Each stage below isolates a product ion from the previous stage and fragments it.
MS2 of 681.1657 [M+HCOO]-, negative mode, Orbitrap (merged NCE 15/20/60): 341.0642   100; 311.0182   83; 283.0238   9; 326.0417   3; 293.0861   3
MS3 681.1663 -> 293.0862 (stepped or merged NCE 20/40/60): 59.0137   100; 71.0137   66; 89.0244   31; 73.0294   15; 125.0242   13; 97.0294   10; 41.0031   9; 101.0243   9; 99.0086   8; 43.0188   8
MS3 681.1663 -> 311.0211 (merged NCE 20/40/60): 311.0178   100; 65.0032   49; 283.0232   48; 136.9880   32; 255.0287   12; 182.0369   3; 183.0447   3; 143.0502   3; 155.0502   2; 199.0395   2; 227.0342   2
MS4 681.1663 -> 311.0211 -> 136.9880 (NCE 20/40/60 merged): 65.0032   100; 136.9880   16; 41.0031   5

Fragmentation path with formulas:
C30H33O18- -(C19H16O9)-> C11H17O9-
{"formula": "C29H32O16", "class": "Phenylpropanoids and polyketides > Isoflavonoids > Isoflavonoid O-glycosides", "smiles": "COc1c(OC2OC(COC3OCC(O)(CO)C3O)C(O)C(O)C2O)cc2occ(-c3ccc4c(c3)OCO4)c(=O)c2c1OC"}
